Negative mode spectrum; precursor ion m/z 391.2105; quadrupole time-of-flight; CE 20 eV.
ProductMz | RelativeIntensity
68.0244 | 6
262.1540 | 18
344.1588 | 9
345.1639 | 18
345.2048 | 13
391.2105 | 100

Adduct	[M+HCOO]-
Neutral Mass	346.2117
Neutral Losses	CH2O2 (formic acid from the adduct) to 345.2048
Formula	C17H26N6O2
Smiles	Cc1c(C(=O)N2CCCC(O)(Cn3ccnn3)C2)cnn1CC(C)C
